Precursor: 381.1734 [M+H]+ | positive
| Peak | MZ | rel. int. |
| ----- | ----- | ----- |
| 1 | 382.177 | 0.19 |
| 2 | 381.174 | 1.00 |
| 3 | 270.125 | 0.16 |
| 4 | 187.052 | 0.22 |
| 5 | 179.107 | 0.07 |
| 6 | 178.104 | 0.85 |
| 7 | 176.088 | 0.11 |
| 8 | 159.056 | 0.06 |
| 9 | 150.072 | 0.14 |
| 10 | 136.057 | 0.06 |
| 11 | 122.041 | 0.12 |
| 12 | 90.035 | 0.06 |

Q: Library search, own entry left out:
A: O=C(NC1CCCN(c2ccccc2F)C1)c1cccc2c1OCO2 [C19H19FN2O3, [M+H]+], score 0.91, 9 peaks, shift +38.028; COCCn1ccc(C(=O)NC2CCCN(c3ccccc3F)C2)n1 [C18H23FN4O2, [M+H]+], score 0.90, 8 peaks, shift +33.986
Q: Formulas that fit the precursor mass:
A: C12H24N6O8 (+1.5 ppm), C13H26ClFN8S (-3.3 ppm), C21H21FN4O2 (+3.3 ppm), C24H20N4O (+6.3 ppm), C10H23F3N6O6 (+7.9 ppm); 89 CHNOPSFCl formulas within 10 ppm
Q: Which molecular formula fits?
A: C21H21FN4O2
Q: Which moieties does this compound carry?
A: amide; aniline nitrogen; benzene ring; piperidine; aryl fluoride
Q: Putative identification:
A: N-[1-(3-fluorophenyl)piperidin-3-yl]-3-(5-methyl-1,3,4-oxadiazol-2-yl)benzamide
Q: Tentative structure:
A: Cc1nnc(-c2cccc(C(=O)NC3CCCN(c4cccc(F)c4)C3)c2)o1
Q: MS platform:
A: Bruker timsTOF Pro 2
Q: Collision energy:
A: 20/40/60 eV combined
Q: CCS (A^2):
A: 199.6
